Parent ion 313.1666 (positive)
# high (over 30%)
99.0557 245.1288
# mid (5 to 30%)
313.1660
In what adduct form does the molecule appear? [M+H]+
What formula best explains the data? C17H20N4O2
Parent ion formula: C17H21N4O2+
Proposed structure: O=C(NCCn1ccnc1)N1CC=C(c2ccc(O)cc2)CC1
Instrument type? Bruker timsTOF Pro 2
CE: 20/40/60 eV combined
CCS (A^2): 171.6
